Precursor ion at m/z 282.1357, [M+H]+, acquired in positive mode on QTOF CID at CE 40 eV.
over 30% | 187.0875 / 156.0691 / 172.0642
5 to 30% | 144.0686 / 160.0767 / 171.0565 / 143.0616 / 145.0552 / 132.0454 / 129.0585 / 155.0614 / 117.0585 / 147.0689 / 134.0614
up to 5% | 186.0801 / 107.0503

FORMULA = C15H15N5O
SMILES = c1cc(CNc2cnccn2)nn1-c1ccc(OC)cc1
